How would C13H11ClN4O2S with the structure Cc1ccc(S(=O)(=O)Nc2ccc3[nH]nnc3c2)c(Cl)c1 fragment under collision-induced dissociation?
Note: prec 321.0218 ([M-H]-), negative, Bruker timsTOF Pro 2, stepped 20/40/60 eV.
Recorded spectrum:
125.016 : 57, 188.978 : 476, 192.067 : 28, 221.082 : 30, 256.032 : 22, 285.046 : 193, 292.008 : 278, 321.023 : 1000
CCS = 170.1
